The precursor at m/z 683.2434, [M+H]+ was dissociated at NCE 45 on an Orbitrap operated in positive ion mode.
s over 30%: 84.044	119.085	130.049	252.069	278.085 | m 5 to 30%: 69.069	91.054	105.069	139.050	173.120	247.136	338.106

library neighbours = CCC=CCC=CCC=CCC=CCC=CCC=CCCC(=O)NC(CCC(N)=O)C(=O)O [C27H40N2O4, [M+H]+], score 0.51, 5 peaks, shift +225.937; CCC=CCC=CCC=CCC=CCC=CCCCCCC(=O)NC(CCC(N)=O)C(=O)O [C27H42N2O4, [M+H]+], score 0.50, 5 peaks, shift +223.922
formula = C35H42N2O8S2
fragments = 338.106 C16H20NO5S+; 252.069 C12H14NO3S+; 119.085 C9H11+
smiles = CCN1C(=CC=CC=CC=CC2=[N+](CCCCCC(=O)O)c3ccc(S(=O)(=O)O)cc3C2(C)C)C(C)(C)c2cc(S(=O)(=O)[O-])ccc21
